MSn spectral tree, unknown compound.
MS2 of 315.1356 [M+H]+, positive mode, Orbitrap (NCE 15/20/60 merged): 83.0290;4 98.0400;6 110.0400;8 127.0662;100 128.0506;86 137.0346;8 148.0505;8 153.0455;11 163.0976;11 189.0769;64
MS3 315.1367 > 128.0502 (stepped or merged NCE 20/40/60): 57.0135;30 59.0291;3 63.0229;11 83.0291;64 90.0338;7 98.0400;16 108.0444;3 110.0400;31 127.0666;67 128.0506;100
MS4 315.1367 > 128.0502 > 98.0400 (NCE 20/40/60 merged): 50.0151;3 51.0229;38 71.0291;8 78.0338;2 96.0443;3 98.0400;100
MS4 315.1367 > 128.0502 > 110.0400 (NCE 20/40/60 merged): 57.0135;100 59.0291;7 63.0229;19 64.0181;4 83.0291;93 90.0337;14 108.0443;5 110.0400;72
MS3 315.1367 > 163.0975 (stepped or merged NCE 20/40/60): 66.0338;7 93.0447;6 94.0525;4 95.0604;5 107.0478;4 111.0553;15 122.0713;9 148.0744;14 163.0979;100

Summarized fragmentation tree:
C15H16FN6O+ -(C7H5FN2O)-> C8H11N4+
What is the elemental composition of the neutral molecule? C15H15FN6O. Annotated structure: Cc1nn(C)c2ncc(NC(=O)NCc3ncccc3F)cc12.
